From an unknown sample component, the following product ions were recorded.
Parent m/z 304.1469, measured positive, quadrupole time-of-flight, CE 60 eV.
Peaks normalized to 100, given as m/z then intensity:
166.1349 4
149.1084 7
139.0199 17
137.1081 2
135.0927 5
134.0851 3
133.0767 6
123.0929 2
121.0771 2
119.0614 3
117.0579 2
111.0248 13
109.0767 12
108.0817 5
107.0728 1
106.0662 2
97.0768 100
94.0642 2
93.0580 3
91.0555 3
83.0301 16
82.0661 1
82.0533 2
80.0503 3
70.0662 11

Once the [M+H]+ adduct is accounted for, M = 304.1469 - 1.0073 = 303.1396 Da.
Mass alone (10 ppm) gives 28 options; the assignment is C16H18FN3O2, error +4.3 ppm, RDBE 9.
Peak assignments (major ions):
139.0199 C7H4FO2+, loss of C9H15N3
111.0248 C6H4FO+, loss of C10H15N3O
97.0768 C5H9N2+, loss of C11H10FNO2
83.0301 C5H4F+, loss of C11H15N3O2
70.0662 C4H8N+, loss of C12H11FN2O2; pyrrolinium (proline/pyrrolidine immonium)
Substructures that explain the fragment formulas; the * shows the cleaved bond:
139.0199 *C(=O)c1cc(F)ccc1O
111.0248 *c1cc(F)ccc1O
97.0768 *c1cnn(C)c1C
70.0662 *C1CCCN1*
Answer: C16H18FN3O2, Cc1c(C2CCCN2C(=O)c2cc(F)ccc2O)cnn1C
The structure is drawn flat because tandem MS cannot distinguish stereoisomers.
